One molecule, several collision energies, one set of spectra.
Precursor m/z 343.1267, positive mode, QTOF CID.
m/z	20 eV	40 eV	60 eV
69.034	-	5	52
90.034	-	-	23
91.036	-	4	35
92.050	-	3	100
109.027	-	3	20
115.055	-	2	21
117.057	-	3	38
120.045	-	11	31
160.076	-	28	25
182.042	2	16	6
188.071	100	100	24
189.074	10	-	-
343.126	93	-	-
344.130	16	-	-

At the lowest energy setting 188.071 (C11H10NO2+) is the base peak; at the highest, 92.050 (C6H6N+) is.
1. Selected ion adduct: [M+H]+
2. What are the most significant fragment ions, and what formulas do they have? 188.071 C11H10NO2+; 182.042 C6H7F3NO2+; 160.076 C10H10NO+; 120.045 C7H6NO+; 117.057 C8H7N+; 109.027 C4H4F3+; 92.050 C6H6N+; 91.036 C4H5F2+
3. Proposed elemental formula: C16H17F3N2O3
4. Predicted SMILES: O=C(Nc1cccc(C(=O)N2CCC(O)(C(F)(F)F)C2)c1)C1CC1
